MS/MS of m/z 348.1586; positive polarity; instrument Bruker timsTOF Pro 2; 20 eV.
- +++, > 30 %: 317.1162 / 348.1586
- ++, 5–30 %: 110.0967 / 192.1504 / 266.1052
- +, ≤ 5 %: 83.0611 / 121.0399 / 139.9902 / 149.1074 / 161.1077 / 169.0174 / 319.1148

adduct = [M+H]+
neutral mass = 347.1513
precursor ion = C17H23ClN5O+
fragments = 317.1162 C16H18ClN4O+; 266.1052 C13H17ClN3O+; 192.1504 C11H18N3+; 161.1077 C10H13N2+; 110.0967 C7H12N+
neutral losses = CH5N (methylamine) to 317.1162
formula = C17H22ClN5O
rdbe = 9
groups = amide, tertiary amine, pyridine, piperidine, pyrazole, aryl chloride
smiles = CN1CCCC(CNC(=O)c2ccncc2Cl)C1c1ccnn1C
